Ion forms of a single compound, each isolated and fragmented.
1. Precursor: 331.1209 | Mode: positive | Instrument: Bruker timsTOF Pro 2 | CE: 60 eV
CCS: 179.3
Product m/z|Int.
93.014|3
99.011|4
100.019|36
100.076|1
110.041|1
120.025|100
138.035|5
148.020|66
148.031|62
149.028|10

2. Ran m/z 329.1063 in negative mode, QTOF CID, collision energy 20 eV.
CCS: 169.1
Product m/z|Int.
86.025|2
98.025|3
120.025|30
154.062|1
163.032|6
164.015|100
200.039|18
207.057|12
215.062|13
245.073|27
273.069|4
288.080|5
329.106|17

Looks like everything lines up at 330.1136 from 331.1209 as [M+H]+; 330.1136 from 329.1063 as [M-H]- neutral.
Molecular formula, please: C16H15FN4O3
For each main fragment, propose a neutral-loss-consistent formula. from the [M-H]- precursor, 245.073 C13H10FN2O2-; 207.057 C10H8FN2O2-; 200.039 C11H5FN2O-; 163.032 C8H4FN2O-; 120.025 C7H3FN-
Give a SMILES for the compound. Cc1noc(C2C(C)OCCN2C(=O)c2ccc(F)c(C#N)c2)n1
